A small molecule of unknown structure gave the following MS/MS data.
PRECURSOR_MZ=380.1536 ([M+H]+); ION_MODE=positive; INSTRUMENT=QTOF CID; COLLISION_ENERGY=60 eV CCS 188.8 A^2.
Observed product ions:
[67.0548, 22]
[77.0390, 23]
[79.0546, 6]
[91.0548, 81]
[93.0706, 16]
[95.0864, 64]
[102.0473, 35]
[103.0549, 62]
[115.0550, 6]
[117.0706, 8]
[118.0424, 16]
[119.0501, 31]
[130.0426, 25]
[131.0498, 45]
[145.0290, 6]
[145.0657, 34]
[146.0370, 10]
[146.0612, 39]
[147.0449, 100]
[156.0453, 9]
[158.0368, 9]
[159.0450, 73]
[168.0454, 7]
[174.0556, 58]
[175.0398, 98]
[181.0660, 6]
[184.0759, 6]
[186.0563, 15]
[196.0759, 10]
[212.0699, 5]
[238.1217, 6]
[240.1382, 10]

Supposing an [M+H]+ ion, M works out to 380.1536 - 1.0073 = 379.1463 Da.
Accurate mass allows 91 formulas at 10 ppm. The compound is C19H25NO5S (+2.6 ppm, 8 rings plus double bonds).
Observed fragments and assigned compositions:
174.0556 C10H8NO2+, loss of C9H18O3S
159.0450 C10H7O2+, loss of C9H19NO3S
147.0449 C9H7O2+, loss of C10H19NO3S
131.0498 C9H7O+, loss of C10H19NO4S
103.0549 C8H7+, loss of C11H19NO5S
95.0864 C7H11+, loss of C12H15NO5S
91.0548 C7H7+, loss of C12H19NO5S
Substructures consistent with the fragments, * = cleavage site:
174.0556 *Cc1c(C(=O)N*)oc2ccccc12
159.0450 *Cc1c(C(*)=O)oc2ccccc12
147.0449 *C(=O)c1oc2ccccc2c1*
131.0498 *Cc1c(*)oc2ccccc12
The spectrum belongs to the C19H25NO5S compound c1(C(=O)NC2CCCCCC2OC)oc2ccccc2c1CS(C)(=O)=O.
